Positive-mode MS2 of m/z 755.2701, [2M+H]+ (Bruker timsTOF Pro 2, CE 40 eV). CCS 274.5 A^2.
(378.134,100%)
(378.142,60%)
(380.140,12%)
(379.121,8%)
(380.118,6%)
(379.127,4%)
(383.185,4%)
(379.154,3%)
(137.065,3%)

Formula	C19H23NO5S
Smiles	COc1ccc(CC2CCN(C(=O)c3ccc(S(C)(=O)=O)o3)CC2)cc1
Name	1-(5-methanesulfonylfuran-2-carbonyl)-4-[(4-methoxyphenyl)methyl]piperidine
